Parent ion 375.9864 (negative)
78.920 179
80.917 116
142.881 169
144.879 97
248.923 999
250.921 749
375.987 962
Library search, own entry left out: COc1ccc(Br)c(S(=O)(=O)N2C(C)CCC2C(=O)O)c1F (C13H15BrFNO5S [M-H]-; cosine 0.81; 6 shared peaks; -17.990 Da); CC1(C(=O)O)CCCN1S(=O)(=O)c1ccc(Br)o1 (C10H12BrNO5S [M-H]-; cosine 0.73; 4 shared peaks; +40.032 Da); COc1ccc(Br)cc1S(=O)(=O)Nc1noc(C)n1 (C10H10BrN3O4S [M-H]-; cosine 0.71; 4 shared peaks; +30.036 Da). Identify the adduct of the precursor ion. [M-H]-. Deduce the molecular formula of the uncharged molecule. C13H16BrNO5S. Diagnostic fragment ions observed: 78.920 = bromide. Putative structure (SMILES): O=S(=O)(c1cc(OC)ccc1Br)N1CCCCC1C(=O)O. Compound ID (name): 1-(2-bromo-5-methoxybenzenesulfonyl)piperidine-2-carboxylic acid. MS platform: Bruker timsTOF Pro 2. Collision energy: 20 eV. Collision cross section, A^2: 169.3.
